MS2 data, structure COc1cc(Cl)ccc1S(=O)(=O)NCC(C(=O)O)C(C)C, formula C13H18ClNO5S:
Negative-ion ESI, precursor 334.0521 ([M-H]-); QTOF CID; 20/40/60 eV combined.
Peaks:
- high (over 30%): 219.9847 [C7H7ClNO3S-]
- mid (5 to 30%): 77.9647 [NO2S-]; 140.9985; 187.9575 [C6H3ClNO2S-]; 334.0520 [C13H17ClNO5S-]
CCS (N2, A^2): 170.4
